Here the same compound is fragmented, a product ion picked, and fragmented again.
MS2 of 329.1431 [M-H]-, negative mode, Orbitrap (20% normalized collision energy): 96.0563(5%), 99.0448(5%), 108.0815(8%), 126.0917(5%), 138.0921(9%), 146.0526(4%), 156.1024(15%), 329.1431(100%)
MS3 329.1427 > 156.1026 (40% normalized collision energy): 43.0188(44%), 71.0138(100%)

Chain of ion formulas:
C14H19F2N4O3- -(C6H5F2N3O)-> C8H14NO2-
Formula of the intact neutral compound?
C14H20F2N4O3
Putative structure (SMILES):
Cn1ncc(NC(=O)N2CCOC(C3CCCO3)C2)c1C(F)F
